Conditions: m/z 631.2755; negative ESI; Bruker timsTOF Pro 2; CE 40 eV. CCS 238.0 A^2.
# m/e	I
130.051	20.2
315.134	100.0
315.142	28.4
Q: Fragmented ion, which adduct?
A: [2M-H]-
Q: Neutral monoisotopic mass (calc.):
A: 316.1423
Q: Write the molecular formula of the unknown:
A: C17H20N2O4
Q: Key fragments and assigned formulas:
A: 315.134 C17H19N2O4-; 130.051 C5H8NO3-
Q: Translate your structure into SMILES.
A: c1ccc2c(CCC(=O)N3CCOC(C(=O)O)C3)cn(C)c2c1
